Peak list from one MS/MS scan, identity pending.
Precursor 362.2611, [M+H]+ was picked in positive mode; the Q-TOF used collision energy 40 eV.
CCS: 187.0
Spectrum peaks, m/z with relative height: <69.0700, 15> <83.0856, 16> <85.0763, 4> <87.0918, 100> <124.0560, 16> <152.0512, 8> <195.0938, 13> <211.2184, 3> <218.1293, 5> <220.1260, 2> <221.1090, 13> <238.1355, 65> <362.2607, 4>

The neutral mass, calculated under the [M+H]+ assumption, is 362.2611 - 1.0073 = 361.2538 Da.
Only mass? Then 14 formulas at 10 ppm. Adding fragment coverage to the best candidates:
C21H32FN3O +2.4 ppm, 100%
C24H31N3 +5.6 ppm, 84%
C14H29F2N9 +6.7 ppm, 84%
Discriminating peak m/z 124.0560: C21H32FN3O explains as C7H7FN+; C24H31N3 has no candidate.
Scoring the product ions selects C21H32FN3O (mass error +2.4 ppm, RDBE 7).
MS2 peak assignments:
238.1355 C12H17FN3O+, loss of C9H16
221.1090 C12H14FN2O+, loss of C9H19N
195.0938 C10H12FN2O+, loss of C11H21N
124.0560 C7H7FN+, loss of C14H26N2O
87.0918 C4H11N2+, loss of C17H22FNO
83.0856 C6H11+, loss of C15H22FN3O
69.0700 C5H9+, loss of C16H24FN3O
Suggested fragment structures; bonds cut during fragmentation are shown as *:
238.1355 *N1CCN(C(=O)CCc2cncc(F)c2)CC1
221.1090 *CCN(CC*)C(=O)CCc1cncc(F)c1
124.0560 *CCc1cncc(F)c1
87.0918 *N1CCN(*)CC1
Answer: C21H32FN3O, C(C)(C)C1CCC(N2CCN(C(=O)CCc3cncc(F)c3)CC2)CC1
